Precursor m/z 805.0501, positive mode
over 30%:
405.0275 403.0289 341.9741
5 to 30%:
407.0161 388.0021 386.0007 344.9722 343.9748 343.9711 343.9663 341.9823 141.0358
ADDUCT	[2M+H]+
NEUTRAL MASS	402.0208
FORMULA	C16H16Cl2N2O4S
PRECURSOR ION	C32H33Cl4N4O8S2+
SMILES	Cc1ccc(NS(=O)(=O)c2cc(C(=O)NCCO)ccc2Cl)cc1Cl
INSTRUMENT	Bruker timsTOF Pro 2
COLLISION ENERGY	stepped 20/40/60 eV
CCS	257.4
